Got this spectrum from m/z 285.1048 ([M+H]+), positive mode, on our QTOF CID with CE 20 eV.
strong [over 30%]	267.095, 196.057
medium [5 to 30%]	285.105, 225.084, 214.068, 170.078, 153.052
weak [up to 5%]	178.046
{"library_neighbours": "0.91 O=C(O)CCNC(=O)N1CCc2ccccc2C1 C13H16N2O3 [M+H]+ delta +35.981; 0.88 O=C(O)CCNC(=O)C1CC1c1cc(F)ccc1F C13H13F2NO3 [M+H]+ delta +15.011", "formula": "C13H14F2N2O3", "smiles": "O=C(O)CCNC(=O)N1CCc2c(F)cc(F)cc2C1"}
